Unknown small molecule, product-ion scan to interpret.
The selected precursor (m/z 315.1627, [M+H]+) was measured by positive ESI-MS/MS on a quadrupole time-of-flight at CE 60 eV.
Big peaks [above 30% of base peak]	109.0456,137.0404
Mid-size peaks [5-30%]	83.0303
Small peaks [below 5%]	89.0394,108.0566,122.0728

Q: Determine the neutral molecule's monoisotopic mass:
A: 314.1543
Q: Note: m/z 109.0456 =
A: C7H6F+
Q: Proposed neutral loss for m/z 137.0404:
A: C9H14N4
Q: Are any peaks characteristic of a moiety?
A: 109.0456 = fluorobenzyl
Q: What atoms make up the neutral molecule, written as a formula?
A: C17H19FN4O
Q: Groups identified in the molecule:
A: amide, aniline nitrogen, benzene ring, pyrimidine, aryl fluoride
Q: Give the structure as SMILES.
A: C1CN(c2ncccn2)CCCN1C(=O)c1cc(C)ccc1F
